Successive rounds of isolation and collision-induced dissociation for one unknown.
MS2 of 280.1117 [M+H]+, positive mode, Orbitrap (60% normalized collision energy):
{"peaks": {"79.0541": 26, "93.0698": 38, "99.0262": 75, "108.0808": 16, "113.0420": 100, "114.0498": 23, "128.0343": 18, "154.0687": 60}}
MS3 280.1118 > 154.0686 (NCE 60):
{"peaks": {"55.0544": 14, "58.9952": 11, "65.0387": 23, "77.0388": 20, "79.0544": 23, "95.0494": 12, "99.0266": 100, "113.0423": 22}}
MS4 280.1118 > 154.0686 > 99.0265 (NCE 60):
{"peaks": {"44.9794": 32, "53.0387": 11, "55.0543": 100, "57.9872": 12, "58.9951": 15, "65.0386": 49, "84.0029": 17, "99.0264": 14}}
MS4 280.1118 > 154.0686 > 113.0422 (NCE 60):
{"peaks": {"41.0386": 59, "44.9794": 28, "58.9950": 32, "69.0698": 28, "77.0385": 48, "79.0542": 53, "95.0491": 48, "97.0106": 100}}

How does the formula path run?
C13H18N3O2S+ -(C5H6N2O2)-> C8H12NS+ -(C3H5N)-> C5H7S+
C13H18N3O2S+ -(C5H6N2O2)-> C8H12NS+ -(C2H3N)-> C6H9S+
Question: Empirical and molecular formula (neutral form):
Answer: C13H17N3O2S
Question: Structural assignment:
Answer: Cc1ocnc1C(=O)NCc1nc(C(C)(C)C)cs1
